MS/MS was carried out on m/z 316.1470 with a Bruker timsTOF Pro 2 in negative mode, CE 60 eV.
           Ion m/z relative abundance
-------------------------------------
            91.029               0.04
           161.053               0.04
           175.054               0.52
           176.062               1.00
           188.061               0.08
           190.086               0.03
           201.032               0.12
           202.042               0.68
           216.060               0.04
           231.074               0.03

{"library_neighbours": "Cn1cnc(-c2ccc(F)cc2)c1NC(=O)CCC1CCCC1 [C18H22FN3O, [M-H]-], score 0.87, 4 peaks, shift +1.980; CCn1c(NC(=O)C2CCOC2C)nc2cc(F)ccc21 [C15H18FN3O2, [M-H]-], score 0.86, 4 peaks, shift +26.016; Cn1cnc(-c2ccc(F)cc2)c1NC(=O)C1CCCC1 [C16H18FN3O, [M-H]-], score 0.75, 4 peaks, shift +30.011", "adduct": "[M-H]-", "candidate_formulas": "C9H22ClF2N7O (+0.1 ppm), C8H22F2N7O2P (+0.7 ppm), C17H20FN3O2 (+1.0 ppm), C14H21F2N3O3 (-2.6 ppm), C20H19N3O (+4.6 ppm); 29 CHNOPSFCl formulas within 10 ppm", "formula": "C17H20FN3O2", "smiles": "Cn1cnc(-c2ccc(F)cc2)c1NC(=O)CCC1CCCO1"}
